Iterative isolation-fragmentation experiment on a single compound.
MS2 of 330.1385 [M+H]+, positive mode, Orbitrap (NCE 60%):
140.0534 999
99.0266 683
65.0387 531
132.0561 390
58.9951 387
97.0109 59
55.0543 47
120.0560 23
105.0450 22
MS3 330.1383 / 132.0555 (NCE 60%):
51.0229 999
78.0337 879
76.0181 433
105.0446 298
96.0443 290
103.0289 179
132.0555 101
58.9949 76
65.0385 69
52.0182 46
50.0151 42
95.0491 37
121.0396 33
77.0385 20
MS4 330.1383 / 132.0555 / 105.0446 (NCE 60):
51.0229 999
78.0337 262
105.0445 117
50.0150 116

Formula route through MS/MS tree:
C16H20N5OS+, minus C9H14N2OS gives C7H6N3+, minus CHN gives C6H5N2+
1. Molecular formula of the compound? C16H19N5OS
2. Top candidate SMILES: Cc1nc(C)c(C(C)N(C)C(=O)Cn2ncc3cccnc32)s1
